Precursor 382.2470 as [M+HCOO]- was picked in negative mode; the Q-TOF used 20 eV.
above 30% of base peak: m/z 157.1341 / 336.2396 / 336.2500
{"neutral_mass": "337.2478", "fragments": "336.2396 C17H30N5O2-, 157.1341 C8H17N2O-", "formula": "C17H31N5O2", "groups": "amide; urea; pyrazole", "smiles": "CCN(CC(=O)NC(C)(C)C)C(=O)NCc1c(C)nn(CC)c1C"}
